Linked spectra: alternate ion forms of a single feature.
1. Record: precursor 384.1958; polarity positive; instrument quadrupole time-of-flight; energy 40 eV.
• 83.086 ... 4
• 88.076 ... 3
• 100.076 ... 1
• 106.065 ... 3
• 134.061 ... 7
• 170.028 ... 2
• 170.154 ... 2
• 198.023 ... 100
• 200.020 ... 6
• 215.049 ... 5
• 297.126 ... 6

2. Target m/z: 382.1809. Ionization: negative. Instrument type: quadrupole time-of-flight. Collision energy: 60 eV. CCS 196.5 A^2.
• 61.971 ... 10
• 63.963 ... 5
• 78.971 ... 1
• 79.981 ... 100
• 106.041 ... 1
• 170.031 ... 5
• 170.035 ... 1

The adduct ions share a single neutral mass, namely 383.1885 from 384.1958 as [M+H]+, 383.1882 from 382.1809 as [M-H]-.
{"formula": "C18H29N3O4S", "fragments": "from the [M-H]- precursor, 79.981 H2NO2S-, 63.963 O2S-, 61.971 NOS-", "name": "2-methyl-N-[4-methyl-2-(morpholin-4-yl)pentyl]-5-sulfamoylbenzamide", "smiles": "Cc1ccc(S(N)(=O)=O)cc1C(=O)NCC(CC(C)C)N1CCOCC1"}
